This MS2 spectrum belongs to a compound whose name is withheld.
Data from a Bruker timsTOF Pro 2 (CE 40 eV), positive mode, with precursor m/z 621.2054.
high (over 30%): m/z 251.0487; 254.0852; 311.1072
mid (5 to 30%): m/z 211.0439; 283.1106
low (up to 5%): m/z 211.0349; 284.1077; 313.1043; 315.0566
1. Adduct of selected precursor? [2M+H]+
2. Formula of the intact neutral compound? C14H18N2O4S
3. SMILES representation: CC(C)S(=O)(=O)c1ccc(C(=O)N2CCNC(=O)C2)cc1
